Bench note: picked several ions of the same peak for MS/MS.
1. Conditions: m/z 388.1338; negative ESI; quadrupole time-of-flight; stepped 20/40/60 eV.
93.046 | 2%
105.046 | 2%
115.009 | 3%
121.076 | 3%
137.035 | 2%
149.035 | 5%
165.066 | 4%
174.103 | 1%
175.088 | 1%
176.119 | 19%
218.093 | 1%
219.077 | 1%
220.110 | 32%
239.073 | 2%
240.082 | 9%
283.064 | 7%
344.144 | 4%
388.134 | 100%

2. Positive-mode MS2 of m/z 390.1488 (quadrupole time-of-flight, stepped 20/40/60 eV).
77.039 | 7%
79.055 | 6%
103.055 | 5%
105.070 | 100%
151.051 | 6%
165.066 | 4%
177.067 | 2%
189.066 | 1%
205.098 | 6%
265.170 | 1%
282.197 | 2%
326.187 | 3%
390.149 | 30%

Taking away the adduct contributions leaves 389.1411 from 388.1338 as [M-H]-, 389.1415 from 390.1488 as [M+H]+.
1. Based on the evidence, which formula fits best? C19H23N3O4S
2. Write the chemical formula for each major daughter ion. from the [M-H]- precursor, 344.144 C18H22N3O2S-; 220.110 C11H14N3O2-; 176.119 C10H14N3-; 165.066 C8H9N2O2-; 149.035 C7H5N2O2-
3. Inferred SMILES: Cc1ccccc1CS(=O)(=O)NC1CCN(c2ccc(C(=O)O)cn2)CC1
4. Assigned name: 6-{4-[(2-methylphenyl)methanesulfonamido]piperidin-1-yl}pyridine-3-carboxylic acid
